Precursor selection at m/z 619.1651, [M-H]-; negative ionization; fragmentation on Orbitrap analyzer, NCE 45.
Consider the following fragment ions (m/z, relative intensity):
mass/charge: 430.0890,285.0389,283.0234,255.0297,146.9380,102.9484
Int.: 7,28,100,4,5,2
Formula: C29H32O15
Smiles: CC(=O)OC1C(O)C(C)OC(Oc2c(-c3ccc(O)cc3)oc3cc(OC4OC(C)C(O)C(O)C4O)cc(O)c3c2=O)C1O
